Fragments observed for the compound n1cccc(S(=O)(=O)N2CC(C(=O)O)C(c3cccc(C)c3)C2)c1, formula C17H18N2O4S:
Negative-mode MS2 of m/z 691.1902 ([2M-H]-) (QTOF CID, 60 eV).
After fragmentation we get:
131.086;53, 141.997;7, 157.008;17, 301.102;100, 345.092;2
Ion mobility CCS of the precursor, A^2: 243.8
